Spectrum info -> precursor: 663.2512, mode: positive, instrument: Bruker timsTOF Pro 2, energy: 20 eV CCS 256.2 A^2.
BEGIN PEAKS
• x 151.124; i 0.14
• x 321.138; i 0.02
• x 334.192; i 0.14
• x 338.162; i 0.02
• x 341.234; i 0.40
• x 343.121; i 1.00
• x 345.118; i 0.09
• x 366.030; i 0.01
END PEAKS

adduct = [2M+Na]+
formula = C15H20N4O2S
smiles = O=C(NCC1CC1)C1CSCN1C(=O)c1cc(C2CC2)[nH]n1
